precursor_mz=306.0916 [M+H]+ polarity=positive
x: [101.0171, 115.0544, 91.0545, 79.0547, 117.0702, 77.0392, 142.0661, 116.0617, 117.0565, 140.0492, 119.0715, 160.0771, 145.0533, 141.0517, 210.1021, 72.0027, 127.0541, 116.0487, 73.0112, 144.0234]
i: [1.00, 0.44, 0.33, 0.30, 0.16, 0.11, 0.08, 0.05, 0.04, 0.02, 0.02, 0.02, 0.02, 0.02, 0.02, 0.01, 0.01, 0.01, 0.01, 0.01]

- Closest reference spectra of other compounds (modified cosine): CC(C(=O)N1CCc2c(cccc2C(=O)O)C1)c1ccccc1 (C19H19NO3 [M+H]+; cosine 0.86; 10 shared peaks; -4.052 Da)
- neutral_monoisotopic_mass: 305.0834
- What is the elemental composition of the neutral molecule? C14H15N3O3S
- Major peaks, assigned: 117.0702 C9H9+, 115.0544 C9H7+, 101.0171 C3H5N2S+, 91.0545 C7H7+, 79.0547 C6H7+
- Predicted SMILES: CCC(NC(=O)c1snnc1C)(C(=O)O)c1ccccc1
- Which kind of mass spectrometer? Bruker timsTOF Pro 2
- CE: 60 eV
- CCS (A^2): 168.2
